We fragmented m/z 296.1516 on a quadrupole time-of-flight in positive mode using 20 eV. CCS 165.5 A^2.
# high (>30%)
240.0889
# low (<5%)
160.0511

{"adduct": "[M+H]+", "neutral_mass": "295.1433", "candidate_formulas": "C8H19ClFN9 (+2.5 ppm), C16H17N5O (+3.4 ppm), C8H18F5N5O (+4.0 ppm), C15H21NO5 (+8.0 ppm), C13H23F2NO2S (+8.7 ppm); 20 CHNOPSFCl formulas within 10 ppm", "formula": "C16H17N5O", "precursor_ion": "C16H18N5O+", "fragments": "240.0889 C12H10N5O+", "smiles": "CC(C)(C)n1c(NC(=O)c2cnccn2)nc2ccccc21"}
